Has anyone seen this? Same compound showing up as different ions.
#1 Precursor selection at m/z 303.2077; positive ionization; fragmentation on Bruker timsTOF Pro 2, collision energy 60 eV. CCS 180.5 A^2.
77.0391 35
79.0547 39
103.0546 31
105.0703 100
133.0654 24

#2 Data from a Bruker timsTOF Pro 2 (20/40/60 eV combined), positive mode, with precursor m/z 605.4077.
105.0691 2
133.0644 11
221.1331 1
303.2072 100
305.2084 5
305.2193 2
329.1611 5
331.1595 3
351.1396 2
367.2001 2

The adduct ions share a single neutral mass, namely 302.2004 from 303.2077 as [M+H]+; 302.2002 from 605.4077 as [2M+H]+.
{"formula": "C18H26N2O2", "fragments": "from the [M+H]+ precursor, 133.0654 C9H9O+; 105.0703 C8H9+; 103.0546 C8H7+; 79.0547 C6H7+; 77.0391 C6H5+", "smiles": "Cc1ccc(C(=O)N2CCN(C3CCOCC3)CC2)c(C)c1"}
